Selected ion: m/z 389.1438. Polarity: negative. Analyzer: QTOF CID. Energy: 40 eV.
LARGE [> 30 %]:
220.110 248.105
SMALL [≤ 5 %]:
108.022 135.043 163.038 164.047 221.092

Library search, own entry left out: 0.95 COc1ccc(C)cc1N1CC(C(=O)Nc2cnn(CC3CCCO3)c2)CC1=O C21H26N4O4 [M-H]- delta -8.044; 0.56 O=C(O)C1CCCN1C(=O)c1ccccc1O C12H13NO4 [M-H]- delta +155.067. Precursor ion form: [M-H]-. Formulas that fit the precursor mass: C13H26Cl2F2N6O (-0.6 ppm), C19H20F2N4O3 (+1.9 ppm), C12H25F3N6OS2 (+7.0 ppm), C12H25F2N4O6P (+7.9 ppm), C15H24F2N6S2 (+10.0 ppm); 124 CHNOPSFCl formulas within 10 ppm. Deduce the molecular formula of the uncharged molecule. C19H20F2N4O3. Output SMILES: C1C(=O)N(c2ccc(F)cc2F)CC1C(=O)Nc1cnn(CC2CCCO2)c1. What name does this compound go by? 1-(2,4-difluorophenyl)-5-oxo-N-{1-[(oxolan-2-yl)methyl]-1H-pyrazol-4-yl}pyrrolidine-3-carboxamide.
